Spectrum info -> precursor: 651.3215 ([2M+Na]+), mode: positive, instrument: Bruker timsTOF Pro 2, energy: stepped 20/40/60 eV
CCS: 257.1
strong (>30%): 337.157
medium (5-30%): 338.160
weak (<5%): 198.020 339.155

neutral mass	314.1664
formula	C15H26N2O3S
groups	sulfone, urea
smiles	O=C(NCC1CCCS1(=O)=O)NC1CC1C1CCCCC1
name	3-(2-cyclohexylcyclopropyl)-1-[(1,1-dioxo-1lambda6-thiolan-2-yl)methyl]urea
